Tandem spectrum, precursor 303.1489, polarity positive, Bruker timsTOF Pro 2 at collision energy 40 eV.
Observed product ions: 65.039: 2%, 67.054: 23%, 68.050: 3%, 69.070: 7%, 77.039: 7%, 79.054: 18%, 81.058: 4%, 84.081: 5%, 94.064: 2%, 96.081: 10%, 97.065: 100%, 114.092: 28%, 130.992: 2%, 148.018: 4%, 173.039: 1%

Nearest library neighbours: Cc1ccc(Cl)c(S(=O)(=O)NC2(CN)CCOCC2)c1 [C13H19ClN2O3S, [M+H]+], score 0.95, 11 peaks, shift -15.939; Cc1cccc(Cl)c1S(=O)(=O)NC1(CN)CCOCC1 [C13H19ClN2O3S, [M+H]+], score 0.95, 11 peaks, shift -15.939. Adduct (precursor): [M+H]+. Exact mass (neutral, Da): 302.1413. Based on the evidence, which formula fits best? C12H22N4O3S. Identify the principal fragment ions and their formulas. 114.092 C6H12NO+; 97.065 C6H9O+; 96.081 C6H10N+; 79.054 C6H7+; 67.054 C5H7+. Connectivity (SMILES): n1(C(C)C)cc(S(=O)(=O)NC2(CN)CCOCC2)cn1.
